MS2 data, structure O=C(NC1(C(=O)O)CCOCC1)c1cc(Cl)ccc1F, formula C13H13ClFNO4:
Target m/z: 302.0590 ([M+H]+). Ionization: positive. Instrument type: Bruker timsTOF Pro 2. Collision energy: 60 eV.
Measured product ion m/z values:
74.0153 4
99.0444 2
108.9843 26
128.9907 100
156.9881 95
